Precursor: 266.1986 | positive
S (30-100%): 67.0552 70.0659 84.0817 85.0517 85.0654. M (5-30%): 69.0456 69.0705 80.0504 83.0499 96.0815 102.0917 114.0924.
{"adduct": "[M+H]+", "neutral_mass": "265.1903", "formula": "C13H23N5O", "fragments": "102.0917 C5H12NO+, 96.0815 C6H10N+, 85.0654 C5H9O+, 85.0517 C2H5N4+, 84.0817 C5H10N+, 83.0499 C5H7O+, 70.0659 C4H8N+, 67.0552 C5H7+", "smiles": "Cn1nnc(CN(CC2CCCO2)C2CCCC2)n1", "instrument": "Bruker timsTOF Pro 2", "collision_energy": "60 eV", "ccs": "161.8"}
